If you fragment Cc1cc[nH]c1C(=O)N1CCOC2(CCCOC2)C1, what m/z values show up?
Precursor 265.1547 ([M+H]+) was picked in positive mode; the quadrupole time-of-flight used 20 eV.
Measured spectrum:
| Peak m/z | int |
| --- | --- |
| 74.061 | 0.03 |
| 97.065 | 0.56 |
| 108.045 | 0.61 |
| 114.092 | 0.06 |
| 140.108 | 0.06 |
| 152.071 | 0.04 |
| 156.102 | 0.03 |
| 158.118 | 1.00 |
| 181.098 | 0.09 |
| 184.097 | 0.35 |
| 265.155 | 0.82 |
Ion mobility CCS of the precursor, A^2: 156.2
